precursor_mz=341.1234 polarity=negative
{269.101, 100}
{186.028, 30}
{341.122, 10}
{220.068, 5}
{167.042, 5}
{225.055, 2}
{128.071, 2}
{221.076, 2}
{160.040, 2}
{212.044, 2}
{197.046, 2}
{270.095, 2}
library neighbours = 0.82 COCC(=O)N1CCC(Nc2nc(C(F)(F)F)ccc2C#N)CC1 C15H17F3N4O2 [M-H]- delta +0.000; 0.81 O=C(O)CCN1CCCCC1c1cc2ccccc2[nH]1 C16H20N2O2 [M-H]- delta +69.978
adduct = [M-H]-
formula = C15H17F3N4O2
smiles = CCOC(=O)N1CCC(Nc2nc(C(F)(F)F)ccc2C#N)CC1
instrument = Bruker timsTOF Pro 2
collision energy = 40 eV
ccs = 179.2
